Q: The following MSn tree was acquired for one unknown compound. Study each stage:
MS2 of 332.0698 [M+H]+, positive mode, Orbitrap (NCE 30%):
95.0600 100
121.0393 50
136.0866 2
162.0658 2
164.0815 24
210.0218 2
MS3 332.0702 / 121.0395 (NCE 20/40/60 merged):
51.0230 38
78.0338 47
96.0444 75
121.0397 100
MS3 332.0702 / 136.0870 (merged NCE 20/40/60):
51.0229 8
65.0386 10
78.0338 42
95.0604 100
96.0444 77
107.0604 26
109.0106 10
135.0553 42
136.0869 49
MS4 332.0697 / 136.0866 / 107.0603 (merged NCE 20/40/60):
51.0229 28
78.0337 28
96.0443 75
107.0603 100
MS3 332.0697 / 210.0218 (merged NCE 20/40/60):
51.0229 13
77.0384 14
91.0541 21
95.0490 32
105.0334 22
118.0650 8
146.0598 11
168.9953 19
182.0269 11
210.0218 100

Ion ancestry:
C15H14N3O4S+, minus C9H9NO3S gives C6H5N2O+
C15H14N3O4S+, minus C6H6N2O gives C9H8NO3S+
FORMULA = C15H13N3O4S
SMILES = CN1C(C(=O)Nc2ccccn2)=C(O)c2ccccc2S1(=O)=O
NAME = piroxicam
